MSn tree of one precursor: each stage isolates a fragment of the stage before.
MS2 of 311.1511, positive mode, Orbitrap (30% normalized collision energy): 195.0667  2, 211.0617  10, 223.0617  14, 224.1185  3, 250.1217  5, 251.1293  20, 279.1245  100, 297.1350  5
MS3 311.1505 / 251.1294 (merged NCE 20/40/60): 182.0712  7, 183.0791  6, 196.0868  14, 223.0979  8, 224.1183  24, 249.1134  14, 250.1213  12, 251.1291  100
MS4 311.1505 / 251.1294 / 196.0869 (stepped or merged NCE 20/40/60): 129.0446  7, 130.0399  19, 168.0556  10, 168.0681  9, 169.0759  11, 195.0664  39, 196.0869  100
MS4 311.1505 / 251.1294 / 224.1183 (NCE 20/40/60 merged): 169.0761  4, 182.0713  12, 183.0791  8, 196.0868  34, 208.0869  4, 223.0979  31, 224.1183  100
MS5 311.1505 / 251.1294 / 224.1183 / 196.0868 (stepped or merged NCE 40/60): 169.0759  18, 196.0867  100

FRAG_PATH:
C17H19N4O2+, minus C2H4O2 gives C15H15N4+, minus C3H5N gives C12H10N3+
C17H19N4O2+, minus C2H4O2 gives C15H15N4+, minus CHN gives C14H14N3+, minus C2H4 gives C12H10N3+
1. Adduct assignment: [M+H]+
2. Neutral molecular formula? C17H18N4O2
3. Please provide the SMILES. COC(=O)C(C#N)c1nc2ccccc2nc1N1CCCCC1
